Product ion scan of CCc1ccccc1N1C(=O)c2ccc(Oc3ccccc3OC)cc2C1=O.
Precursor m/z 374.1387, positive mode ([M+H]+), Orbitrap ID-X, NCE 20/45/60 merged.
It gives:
tall, above 30% of base peak | 374.138 [C23H20NO4+]; 227.070 [C14H11O3+]
medium, 5-30% | 346.107 [C21H16NO4+]; 233.083 [C16H11NO+]; 312.102 [C21H14NO2+]
